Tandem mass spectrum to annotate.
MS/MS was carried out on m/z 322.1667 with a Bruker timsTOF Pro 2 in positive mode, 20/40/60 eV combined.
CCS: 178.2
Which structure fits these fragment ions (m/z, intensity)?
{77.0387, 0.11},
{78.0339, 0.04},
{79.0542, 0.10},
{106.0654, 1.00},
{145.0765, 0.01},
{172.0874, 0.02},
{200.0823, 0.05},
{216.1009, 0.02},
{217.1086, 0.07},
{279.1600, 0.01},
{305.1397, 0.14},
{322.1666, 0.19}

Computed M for [M+H]+: 322.1667 - 1.0073 = 321.1594
Exam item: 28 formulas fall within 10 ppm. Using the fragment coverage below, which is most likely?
C10H21ClFN9 +0.5 ppm, 97%
C18H19N5O +1.4 ppm, 99%
C15H20FN5O2 -2.1 ppm, 90%
C18H27NS2 +2.9 ppm, 94%
C10H23N7O3S +3.5 ppm, 93%
Scoring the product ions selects C18H19N5O (mass error +1.4 ppm, RDBE 12).
Formulas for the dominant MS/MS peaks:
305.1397 C18H17N4O+, loss of ammonia (H3N)
217.1086 C11H13N4O+, loss of C7H7N
200.0823 C11H10N3O+, loss of C7H10N2
106.0654 C7H8N+, loss of C11H12N4O
78.0339 C5H4N+, loss of C13H16N4O
77.0387 C6H5+, loss of C12H15N5O; phenyl
Confirmed: NC(=O)c1ccc(-n2cc(C)cn2)c(NCc2cccnc2C)c1 (C18H19N5O).
